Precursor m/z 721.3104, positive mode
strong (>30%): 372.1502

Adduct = [2M+Na]+
Formula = C18H21F2N3O2
Rdbe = 9
Instrument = Bruker timsTOF Pro 2
Collision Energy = 20 eV
Ccs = 255.9
